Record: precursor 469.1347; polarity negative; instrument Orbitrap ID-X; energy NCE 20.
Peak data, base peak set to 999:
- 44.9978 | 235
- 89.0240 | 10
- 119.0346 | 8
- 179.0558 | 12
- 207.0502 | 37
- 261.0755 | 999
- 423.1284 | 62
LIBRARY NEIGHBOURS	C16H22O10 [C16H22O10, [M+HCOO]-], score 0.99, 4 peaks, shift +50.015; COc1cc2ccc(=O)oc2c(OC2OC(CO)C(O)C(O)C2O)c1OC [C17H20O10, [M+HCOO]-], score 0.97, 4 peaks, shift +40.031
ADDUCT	[M+HCOO]-
FORMULA	C20H24O10
FRAGMENTS	423.1284 C20H23O10-, 261.0755 C14H13O5-, 44.9978 CHO2-
CLASS	Phenylpropanoids and polyketides > Coumarins and derivatives > Coumarin glycosides
NP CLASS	Shikimates and Phenylpropanoids / Coumarins / Furocoumarins
SMILES	CC(C)(O)C1Cc2cc3ccc(=O)oc3c(OC3OC(CO)C(O)C(O)C3O)c2O1
NAME	Rutarin
REPORTED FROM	Atalantia racemosa
